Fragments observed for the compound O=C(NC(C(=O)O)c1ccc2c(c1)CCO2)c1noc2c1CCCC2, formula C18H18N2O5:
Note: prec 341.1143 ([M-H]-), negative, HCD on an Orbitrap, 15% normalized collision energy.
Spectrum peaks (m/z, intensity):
strong (>30%): 297.124 [C17H17N2O3-] 41.998 [CNO-]
medium (5-30%): 200.058 [C11H8N2O2-] 122.061 [C7H8NO-] 152.071 [C8H10NO2-] 341.114 [C18H17N2O5-]
weak (<5%): 134.061 [C8H8NO-] 201.066 [C11H9N2O2-] 69.009 146.061 [C9H8NO-] 135.045 [C8H7O2-] 161.071 [C9H9N2O-]
